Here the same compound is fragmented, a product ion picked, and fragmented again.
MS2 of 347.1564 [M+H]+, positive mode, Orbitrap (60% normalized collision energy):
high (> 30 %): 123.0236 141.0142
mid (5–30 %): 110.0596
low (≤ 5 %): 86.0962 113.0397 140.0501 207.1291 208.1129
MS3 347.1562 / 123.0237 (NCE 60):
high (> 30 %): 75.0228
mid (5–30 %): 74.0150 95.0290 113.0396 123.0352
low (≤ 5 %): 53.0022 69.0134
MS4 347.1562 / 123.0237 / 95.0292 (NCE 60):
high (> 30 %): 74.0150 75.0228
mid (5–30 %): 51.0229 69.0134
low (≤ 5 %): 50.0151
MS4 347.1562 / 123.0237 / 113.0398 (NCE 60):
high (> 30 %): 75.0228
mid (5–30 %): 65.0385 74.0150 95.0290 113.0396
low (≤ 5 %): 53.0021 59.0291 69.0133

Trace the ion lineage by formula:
C19H21F2N2O2+, minus C12H17FN2O gives C7H4FO+, minus CO gives C6H4F+
Formula: C19H20F2N2O2
Smiles: CC(C)(CNC(=O)c1ccccc1F)CNC(=O)c1ccccc1F
